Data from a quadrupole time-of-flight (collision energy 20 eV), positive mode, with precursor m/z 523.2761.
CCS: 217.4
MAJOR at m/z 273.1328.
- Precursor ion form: [2M+Na]+
- Which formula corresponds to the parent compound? C12H18N4O2
